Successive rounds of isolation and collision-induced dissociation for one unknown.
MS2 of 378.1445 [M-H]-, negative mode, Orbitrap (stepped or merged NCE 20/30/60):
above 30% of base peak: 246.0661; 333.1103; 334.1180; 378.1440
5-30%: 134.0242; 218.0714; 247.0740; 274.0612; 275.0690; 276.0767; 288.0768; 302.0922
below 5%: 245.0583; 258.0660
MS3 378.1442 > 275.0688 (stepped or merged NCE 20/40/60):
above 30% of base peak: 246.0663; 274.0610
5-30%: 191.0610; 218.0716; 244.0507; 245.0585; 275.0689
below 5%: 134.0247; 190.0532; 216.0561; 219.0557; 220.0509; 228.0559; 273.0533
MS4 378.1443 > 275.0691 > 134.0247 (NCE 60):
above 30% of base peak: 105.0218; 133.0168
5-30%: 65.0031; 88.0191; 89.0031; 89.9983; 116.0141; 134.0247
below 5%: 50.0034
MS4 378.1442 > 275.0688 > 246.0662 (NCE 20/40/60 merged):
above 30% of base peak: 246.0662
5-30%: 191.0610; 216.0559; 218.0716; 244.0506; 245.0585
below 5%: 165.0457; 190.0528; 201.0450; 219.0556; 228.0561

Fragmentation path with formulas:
C21H20N3O4- -(C5H11O2)-> C16H9N3O2- -(CHO)-> C15H8N3O-
{"formula": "C21H21N3O4", "smiles": "C#Cc1cccc(Nc2ncnc3cc(OCCOC)c(OCCO)cc23)c1"}
